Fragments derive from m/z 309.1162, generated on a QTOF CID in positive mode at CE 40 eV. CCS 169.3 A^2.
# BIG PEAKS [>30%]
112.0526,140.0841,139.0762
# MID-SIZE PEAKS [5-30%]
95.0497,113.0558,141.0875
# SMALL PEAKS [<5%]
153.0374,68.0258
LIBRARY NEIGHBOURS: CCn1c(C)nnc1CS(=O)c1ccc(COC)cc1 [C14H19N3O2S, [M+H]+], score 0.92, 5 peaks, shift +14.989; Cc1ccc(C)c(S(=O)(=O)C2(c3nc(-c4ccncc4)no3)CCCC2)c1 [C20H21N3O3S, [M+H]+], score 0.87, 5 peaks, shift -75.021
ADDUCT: [M+H-H2O]+
NEUTRAL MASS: 326.1188
FORMULA: C16H22O5S
FRAGMENTS: 153.0374 C8H9OS+; 140.0841 C8H12O2+; 139.0762 C8H11O2+; 112.0526 C6H8O2+; 95.0497 C6H7O+
SMILES: C(CO)OC(=O)C1(S(=O)(=O)c2ccc(C)c(C)c2)CCCC1
